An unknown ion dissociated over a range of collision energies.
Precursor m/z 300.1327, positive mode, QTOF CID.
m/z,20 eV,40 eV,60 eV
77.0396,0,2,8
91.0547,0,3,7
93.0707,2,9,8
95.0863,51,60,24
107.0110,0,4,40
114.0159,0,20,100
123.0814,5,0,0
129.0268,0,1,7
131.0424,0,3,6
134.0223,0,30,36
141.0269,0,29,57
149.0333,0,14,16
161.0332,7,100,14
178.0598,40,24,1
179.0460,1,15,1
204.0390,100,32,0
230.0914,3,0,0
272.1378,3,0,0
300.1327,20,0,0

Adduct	[M+H]+
Fragments	204.0390 C7H5F3N3O+; 178.0598 C6H7F3N3+; 161.0332 C6H4F3N2+; 149.0333 C5H4F3N2+; 95.0863 C7H11+
Formula	C14H16F3N3O
Smiles	O=C(NCc1nccc(C(F)(F)F)n1)C(C1CC1)C1CC1
